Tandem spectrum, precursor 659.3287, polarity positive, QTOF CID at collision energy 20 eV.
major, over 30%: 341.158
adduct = [2M+Na]+
formula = C16H22N4O3
precursor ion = C32H44N8NaO6+
